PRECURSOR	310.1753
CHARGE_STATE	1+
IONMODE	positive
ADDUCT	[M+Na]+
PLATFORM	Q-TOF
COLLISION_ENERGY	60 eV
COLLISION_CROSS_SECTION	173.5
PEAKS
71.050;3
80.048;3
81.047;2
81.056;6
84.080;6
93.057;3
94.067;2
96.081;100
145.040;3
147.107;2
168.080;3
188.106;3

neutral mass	287.1858
formula	C14H21N7
smiles	Cc1cnn(CC2CCCN2Cc2nnnn2C2CC2)c1
